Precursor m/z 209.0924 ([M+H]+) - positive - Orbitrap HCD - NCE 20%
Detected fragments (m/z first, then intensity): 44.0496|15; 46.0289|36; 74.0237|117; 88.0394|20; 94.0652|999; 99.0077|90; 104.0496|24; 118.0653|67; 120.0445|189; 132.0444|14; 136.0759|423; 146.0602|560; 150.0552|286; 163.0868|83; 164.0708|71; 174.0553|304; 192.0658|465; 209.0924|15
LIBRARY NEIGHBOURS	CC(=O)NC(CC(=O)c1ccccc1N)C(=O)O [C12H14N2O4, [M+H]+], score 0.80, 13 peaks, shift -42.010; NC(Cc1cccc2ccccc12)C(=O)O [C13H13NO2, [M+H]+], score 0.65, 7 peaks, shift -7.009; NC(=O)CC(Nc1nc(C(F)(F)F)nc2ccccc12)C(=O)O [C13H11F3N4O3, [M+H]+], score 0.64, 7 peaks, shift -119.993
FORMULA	C10H12N2O3
NP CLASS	Amino acids and Peptides > Small peptides > Aminoacids
SMILES	Nc1ccccc1C(=O)CC(N)C(=O)O
